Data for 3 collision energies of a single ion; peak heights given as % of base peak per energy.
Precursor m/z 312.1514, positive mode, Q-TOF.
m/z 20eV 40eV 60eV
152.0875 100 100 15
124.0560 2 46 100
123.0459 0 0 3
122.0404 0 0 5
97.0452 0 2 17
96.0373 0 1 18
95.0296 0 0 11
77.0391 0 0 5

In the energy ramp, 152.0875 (C9H11FN+) starts as the base peak and 124.0560 (C7H7FN+) ends as it.
1. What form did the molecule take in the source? [M+H]+
2. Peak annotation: 152.0875 C9H11FN+, 124.0560 C7H7FN+, 97.0452 C6H6F+, 96.0373 C6H5F+, 95.0296 C6H4F+
3. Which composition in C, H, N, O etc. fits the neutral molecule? C18H18FN3O
4. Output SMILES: CCN(Cc1nnc(-c2ccccc2C)o1)c1ccc(F)cc1
